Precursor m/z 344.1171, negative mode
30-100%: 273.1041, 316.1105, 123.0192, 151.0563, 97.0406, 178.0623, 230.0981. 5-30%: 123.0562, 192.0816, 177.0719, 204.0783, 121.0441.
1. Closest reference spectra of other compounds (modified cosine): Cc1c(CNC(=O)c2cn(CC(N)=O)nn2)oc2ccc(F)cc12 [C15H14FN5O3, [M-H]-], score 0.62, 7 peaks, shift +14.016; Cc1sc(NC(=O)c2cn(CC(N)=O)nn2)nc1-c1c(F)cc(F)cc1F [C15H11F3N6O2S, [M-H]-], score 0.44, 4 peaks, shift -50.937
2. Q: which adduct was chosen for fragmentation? [M-H]-
3. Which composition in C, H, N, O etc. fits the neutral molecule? C16H16FN5O3
4. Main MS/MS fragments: 177.0719 C11H10FO-, 151.0563 C9H8FO-, 123.0192 C5H3N2O2-, 121.0441 C8H6F-
5. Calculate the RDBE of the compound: 11
6. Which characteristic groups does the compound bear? amide; benzene ring; furan; aryl fluoride
7. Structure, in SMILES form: Cc1c(C(C)NC(=O)c2cn(CC(N)=O)nn2)oc2ccc(F)cc12
8. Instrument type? Bruker timsTOF Pro 2
9. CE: stepped 20/40/60 eV
10. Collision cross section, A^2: 194.1
